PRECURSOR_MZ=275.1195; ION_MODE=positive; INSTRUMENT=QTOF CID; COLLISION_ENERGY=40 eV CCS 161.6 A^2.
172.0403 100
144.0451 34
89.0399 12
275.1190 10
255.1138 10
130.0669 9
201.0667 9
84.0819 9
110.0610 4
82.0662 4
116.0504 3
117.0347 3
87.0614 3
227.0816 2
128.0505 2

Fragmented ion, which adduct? [M+H]+
Determine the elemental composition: C15H15FN2O2
Functional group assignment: amide; benzene ring; pyridine; piperidine
SMILES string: O=C(c1c[nH]c(=O)c2ccccc12)N1CCCC(F)C1
